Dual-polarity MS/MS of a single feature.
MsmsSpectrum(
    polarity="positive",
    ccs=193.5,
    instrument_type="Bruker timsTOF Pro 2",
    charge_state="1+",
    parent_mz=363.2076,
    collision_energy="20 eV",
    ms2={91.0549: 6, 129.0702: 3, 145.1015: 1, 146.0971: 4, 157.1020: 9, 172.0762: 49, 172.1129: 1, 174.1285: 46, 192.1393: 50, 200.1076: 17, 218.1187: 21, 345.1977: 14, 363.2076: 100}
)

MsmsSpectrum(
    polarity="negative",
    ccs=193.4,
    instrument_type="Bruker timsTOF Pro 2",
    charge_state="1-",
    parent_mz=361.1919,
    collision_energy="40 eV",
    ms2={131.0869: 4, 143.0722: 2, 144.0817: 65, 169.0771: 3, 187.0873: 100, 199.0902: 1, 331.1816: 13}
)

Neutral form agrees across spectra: 362.2003 from 363.2076 as [M+H]+; 362.1992 from 361.1919 as [M-H]-.
- Give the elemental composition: C23H26N2O2
- Identify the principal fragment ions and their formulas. from the [M+H]+ precursor, 218.1187 C13H16NO2+; 200.1076 C13H14NO+; 192.1393 C12H18NO+; 174.1285 C12H16N+; 172.0762 C11H10NO+
- Propose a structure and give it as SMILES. Cc1cc(C)c2cc(C(=O)N3CCCC(CO)(c4ccccc4)C3)[nH]c2c1
